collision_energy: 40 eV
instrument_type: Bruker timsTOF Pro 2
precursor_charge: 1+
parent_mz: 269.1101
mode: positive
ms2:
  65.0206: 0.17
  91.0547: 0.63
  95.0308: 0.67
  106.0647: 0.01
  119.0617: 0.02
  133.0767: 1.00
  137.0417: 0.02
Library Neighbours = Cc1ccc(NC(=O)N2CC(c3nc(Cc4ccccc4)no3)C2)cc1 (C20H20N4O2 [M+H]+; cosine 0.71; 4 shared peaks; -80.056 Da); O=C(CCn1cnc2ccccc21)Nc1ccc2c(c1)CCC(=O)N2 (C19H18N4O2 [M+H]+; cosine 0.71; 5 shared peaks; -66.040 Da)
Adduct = [M+H]+
Candidate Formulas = C8H20N4O2S2 (+0.2 ppm), C13H14F2N2O2 (+1.8 ppm), C16H16N2S (-2.2 ppm), C11H19F2O3P (-4.3 ppm), C6H11F3N8O (+7.6 ppm); 20 CHNOPSFCl formulas within 10 ppm
Formula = C13H14F2N2O2
Fragments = 133.0767 C5H10FN2O+, 95.0308 C3H5F2O+, 91.0547 C7H7+, 65.0206 C2H3F2+
Groups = benzene ring
Smiles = Cc1ccc(-c2noc(CCOCC(F)F)n2)cc1
